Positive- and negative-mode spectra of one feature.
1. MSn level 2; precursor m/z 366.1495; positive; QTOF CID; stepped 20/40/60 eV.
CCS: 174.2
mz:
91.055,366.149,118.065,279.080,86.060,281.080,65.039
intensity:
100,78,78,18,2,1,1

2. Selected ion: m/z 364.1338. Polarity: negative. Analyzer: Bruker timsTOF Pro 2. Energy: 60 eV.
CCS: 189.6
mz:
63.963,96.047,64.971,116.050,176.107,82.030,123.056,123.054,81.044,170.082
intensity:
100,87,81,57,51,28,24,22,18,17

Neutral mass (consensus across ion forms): 365.1422 from 366.1495 as [M+H]+, 365.1411 from 364.1338 as [M-H]-
Composition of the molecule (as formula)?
C17H23N3O4S
Note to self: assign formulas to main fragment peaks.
from the [M-H]- precursor, 176.107 C11H14NO-; 116.050 C8H6N-; 82.030 C4H4NO-; 64.971 HO2S-; 63.963 O2S-
Give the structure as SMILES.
Cc1noc(C)c1S(=O)(=O)NCc1ccc(CN2CCOCC2)cc1
